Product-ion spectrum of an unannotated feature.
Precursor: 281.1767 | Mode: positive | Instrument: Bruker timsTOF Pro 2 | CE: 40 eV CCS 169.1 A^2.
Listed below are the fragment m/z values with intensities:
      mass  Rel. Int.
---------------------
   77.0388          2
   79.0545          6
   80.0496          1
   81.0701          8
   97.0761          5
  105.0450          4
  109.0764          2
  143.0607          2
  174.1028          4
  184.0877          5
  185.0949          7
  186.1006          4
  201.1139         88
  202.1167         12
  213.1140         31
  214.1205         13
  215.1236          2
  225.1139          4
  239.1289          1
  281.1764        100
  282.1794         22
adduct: [M+H]+
precursor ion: C17H21N4+
fragments: 213.1140 C12H13N4+, 201.1139 C11H13N4+, 185.0949 C11H11N3+, 81.0701 C6H9+, 79.0545 C6H7+
formula: C17H20N4
rdbe: 10
groups: aniline nitrogen, pyridine, piperidine, pyrrolidine, pyrimidine
smiles: Cc1nc(-c2cccnc2)nc(N2CC3CCC2C3)c1C
